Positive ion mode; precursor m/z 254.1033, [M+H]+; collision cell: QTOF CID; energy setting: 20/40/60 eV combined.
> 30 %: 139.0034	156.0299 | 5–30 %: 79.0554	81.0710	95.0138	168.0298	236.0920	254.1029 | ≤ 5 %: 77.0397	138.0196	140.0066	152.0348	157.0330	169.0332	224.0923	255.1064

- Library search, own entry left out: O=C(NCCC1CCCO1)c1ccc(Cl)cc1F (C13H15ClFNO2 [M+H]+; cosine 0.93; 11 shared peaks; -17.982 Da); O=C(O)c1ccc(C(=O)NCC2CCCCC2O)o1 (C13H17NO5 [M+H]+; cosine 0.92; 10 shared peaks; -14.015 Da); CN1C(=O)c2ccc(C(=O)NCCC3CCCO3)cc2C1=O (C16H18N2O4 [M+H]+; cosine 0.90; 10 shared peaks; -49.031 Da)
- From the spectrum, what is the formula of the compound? C12H15NO5
- Which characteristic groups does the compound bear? carboxylic acid; amide; furan
- Can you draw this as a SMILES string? O=C(O)c1ccc(C(=O)NCCC2CCCO2)o1
- Name: 5-{[2-(oxolan-2-yl)ethyl]carbamoyl}furan-2-carboxylic acid
